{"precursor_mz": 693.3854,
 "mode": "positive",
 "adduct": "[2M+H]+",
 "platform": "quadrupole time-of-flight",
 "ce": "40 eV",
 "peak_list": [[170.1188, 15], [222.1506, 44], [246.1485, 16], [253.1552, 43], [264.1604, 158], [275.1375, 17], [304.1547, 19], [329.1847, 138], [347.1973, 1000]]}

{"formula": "C19H26N2O4", "smiles": "CC1(C)CN(C(=O)CC2CCC(=O)N2)CC(COc2ccccc2)O1"}
